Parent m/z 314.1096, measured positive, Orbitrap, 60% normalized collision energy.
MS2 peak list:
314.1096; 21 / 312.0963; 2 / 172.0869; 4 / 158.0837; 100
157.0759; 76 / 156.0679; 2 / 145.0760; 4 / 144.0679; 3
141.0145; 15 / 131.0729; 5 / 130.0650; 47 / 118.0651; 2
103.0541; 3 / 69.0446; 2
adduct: [M+H]+
formula: C17H13F2N3O
smiles: O=C(NCc1ccc(-n2ccnc2)cc1)c1ccc(F)c(F)c1
name: 3,4-DIFLUORO-N-{[4-(1H-IMIDAZOL-1-YL)PHENYL]METHYL}BENZAMIDE
